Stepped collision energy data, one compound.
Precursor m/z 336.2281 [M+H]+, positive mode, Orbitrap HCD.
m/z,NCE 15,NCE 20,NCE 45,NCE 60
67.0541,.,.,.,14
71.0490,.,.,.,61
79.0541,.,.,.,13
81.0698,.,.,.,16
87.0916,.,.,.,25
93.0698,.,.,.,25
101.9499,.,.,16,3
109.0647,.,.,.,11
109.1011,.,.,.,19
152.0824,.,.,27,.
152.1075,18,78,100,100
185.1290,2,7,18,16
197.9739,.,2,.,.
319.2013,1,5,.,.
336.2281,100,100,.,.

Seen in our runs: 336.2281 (C18H30N3O3+) tops the low-energy scan, 152.1075 (C9H14NO+) tops the high-energy scan.
{"formula": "C18H29N3O3", "smiles": "O=C(CC1CC2CCC(C1)N2)N1CCN(C(=O)C2CCCO2)CC1"}
